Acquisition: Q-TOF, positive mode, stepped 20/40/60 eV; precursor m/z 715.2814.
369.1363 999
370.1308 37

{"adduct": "[2M+Na]+", "neutral_mass": "346.1463", "formula": "C17H22N4O2S"}
